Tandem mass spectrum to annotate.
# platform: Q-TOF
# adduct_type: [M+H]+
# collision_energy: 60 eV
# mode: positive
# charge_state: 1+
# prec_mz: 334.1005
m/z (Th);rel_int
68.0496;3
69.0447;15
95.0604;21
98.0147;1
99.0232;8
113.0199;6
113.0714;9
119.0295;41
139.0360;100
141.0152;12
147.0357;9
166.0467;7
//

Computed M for [M+H]+: 334.1005 - 1.0073 = 333.0932
Formula: C16H13F2N3O3, +2.2 ppm, RDBE 11 (one of 72 candidates at 10 ppm).
Sub-formulas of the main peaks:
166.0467 C9H6F2N+, loss of C7H8N2O3
113.0714 C5H9N2O+, loss of C11H5F2NO2
113.0199 C6H3F2+, loss of C10H11N3O3
95.0604 C5H7N2+, loss of C11H7F2NO3
69.0447 C3H5N2+, loss of C13H9F2NO3
68.0496 C4H6N+, loss of C12H8F2N2O3
Fragment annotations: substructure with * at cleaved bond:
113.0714 *OCCn1cccn1
113.0199 *c1ccc(F)c(F)c1
95.0604 *CCn1cccn1
69.0447 *n1cccn1
Here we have 2-(1H-pyrazol-1-yl)ethyl 2-[2-(3,4-difluorophenyl)-1,3-oxazol-4-yl]acetate, C16H13F2N3O3, whose SMILES is O=C(Cc1coc(-c2ccc(F)c(F)c2)n1)OCCn1cccn1.
